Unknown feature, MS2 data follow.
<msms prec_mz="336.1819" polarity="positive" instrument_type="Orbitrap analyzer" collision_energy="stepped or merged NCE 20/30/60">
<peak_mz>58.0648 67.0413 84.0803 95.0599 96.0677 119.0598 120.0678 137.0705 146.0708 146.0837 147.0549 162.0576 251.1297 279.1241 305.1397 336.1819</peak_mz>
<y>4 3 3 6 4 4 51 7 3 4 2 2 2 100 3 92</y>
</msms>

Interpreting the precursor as [M+H]+ gives M = 336.1819 - 1.0073, i.e. 335.1746 Da.
Against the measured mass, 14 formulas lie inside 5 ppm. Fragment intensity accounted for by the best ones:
C19H21N5O 0.0 ppm, 99%
C11H23ClFN9 -0.8 ppm, 92%
C11H25N7O3S +2.0 ppm, 94%
C17H26N3O2P -4.9 ppm, 99%
Result: C19H21N5O (0.0 ppm, RDBE 12). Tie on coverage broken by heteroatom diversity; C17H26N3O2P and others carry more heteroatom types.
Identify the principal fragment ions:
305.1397 C18H17N4O+, loss of methylamine (CH5N)
279.1241 C16H15N4O+, loss of C3H7N
146.0837 C9H10N2+, loss of C10H12N3O
120.0678 C7H8N2+, loss of C12H14N3O
119.0598 C7H7N2+, loss of C12H15N3O
58.0648 C3H8N+, loss of C16H14N4O
These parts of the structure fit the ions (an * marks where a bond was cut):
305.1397 *CCN(CC*)c1ccc(-c2nc(-c3cccc(C)c3)no2)cn1
The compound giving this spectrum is 1-METHYL-4-{5-[3-(3-METHYLPHENYL)-1,2,4-OXADIAZOL-5-YL]PYRIDIN-2-YL}PIPERAZINE, C19H21N5O, SMILES Cc1cccc(-c2noc(-c3ccc(N4CCN(C)CC4)nc3)n2)c1.
